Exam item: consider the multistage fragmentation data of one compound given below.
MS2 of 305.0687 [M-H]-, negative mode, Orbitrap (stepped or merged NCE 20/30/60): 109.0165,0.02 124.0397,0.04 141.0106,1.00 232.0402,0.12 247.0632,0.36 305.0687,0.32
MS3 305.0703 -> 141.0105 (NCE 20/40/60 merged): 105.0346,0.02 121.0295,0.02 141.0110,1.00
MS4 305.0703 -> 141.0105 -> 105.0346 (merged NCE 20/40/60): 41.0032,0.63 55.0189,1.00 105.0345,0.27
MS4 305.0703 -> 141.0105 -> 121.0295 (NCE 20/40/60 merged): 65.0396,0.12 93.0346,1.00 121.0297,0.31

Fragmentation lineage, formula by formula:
C15H14ClN2O3- -(C8H8N2O2)-> C7H6ClO- -(ClH)-> C7H5O-
FORMULA: C15H15ClN2O3
SMILES: COc1ccc(NC(=O)COc2ccc(Cl)cc2C)cn1
NAME: 2-(4-chloro-2-methylphenoxy)-N-(6-methoxy-3-pyridinyl)acetamide
